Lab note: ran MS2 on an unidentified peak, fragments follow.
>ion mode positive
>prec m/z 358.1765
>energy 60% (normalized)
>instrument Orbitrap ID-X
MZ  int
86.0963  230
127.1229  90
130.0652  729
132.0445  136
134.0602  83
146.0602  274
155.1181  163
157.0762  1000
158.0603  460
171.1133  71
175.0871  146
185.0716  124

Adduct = [M+H]+
Formula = C19H23N3O4
Smiles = O=C1C(CC(C)C)NC(=O)C2CC3(O)c4ccccc4N(C(C)=O)C3N12
Name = Protubonine A
